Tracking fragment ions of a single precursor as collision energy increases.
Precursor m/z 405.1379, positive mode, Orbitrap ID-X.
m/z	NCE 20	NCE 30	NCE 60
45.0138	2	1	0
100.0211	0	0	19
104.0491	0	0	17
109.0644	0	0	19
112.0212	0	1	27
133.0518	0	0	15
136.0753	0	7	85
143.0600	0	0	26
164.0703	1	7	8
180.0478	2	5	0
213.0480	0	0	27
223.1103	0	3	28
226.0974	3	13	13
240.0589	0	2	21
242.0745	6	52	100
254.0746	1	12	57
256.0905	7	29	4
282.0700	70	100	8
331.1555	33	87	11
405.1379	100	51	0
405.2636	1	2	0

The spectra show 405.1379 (C22H21N4O2S+) as the strongest signal at low energy, with 242.0745 (C13H12N3S+) taking its place at high energy.
How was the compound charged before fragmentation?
[M+H]+
Peak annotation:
282.0700 C15H12N3OS+; 256.0905 C14H14N3S+; 254.0746 C14H12N3S+; 242.0745 C13H12N3S+; 240.0589 C13H10N3S+; 136.0753 C8H10NO+; 109.0644 C7H9O+; 104.0491 C7H6N+
From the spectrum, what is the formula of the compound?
C22H20N4O2S
Report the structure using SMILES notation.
c1cc(NC(=O)CSc2cc(C)nc3c(-c4ccccc4)cnn23)ccc1OC
